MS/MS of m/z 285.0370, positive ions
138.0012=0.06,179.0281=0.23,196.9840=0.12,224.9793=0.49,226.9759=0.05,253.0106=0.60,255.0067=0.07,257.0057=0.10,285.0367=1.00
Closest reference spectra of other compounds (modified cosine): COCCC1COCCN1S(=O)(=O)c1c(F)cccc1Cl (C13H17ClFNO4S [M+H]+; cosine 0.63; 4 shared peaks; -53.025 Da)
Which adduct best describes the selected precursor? [M+H]+
Formula: C11H12N2O3S2
Q: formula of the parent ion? C11H13N2O3S2+
Name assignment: methyl 2-({3-ethyl-4-oxo-3H,4H-thieno[3,2-d]pyrimidin-2-yl}sulfanyl)acetate
What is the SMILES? CCn1c(SCC(=O)OC)nc2ccsc2c1=O
MS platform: Bruker timsTOF Pro 2
Which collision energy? 20 eV
Collision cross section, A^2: 156.3
